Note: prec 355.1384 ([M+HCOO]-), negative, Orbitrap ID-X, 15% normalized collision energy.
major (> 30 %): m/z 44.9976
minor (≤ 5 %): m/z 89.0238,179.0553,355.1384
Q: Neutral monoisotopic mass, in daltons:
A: 310.1416
Q: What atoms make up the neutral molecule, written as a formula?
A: C16H22O6
Q: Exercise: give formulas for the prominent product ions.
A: 44.9976 CHO2-
Q: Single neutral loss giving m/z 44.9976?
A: C16H22O6
Q: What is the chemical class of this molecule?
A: Lipids and lipid-like molecules / Fatty Acyls
Q: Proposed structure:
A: CC=CC#CC#CCCCOC1OC(CO)C(O)C(O)C1O
Q: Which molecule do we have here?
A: (2R,3R,4S,5S,6R)-2-[(E)-dec-8-en-4,6-diynoxy]-6-(hydroxymethyl)oxane-3,4,5-triol
